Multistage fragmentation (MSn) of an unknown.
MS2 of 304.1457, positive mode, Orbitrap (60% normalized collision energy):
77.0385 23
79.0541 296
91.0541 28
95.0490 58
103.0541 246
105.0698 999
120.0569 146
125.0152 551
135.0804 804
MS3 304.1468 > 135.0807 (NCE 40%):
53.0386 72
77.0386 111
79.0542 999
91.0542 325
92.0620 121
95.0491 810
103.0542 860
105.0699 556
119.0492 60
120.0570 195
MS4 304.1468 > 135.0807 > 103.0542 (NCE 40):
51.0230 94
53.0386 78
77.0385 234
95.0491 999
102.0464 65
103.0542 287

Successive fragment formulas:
C18H23ClNO+ -(C9H12ClN)-> C9H11O+ -(CH4O)-> C8H7+
1. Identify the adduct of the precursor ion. [M+H]+
2. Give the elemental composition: C18H22ClNO
3. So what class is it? Benzenoids > Benzene and substituted derivatives > Phenylpropylamines
4. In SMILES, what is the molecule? COc1cccc(C(C)NCCCc2ccccc2Cl)c1
5. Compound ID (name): Tecalcet
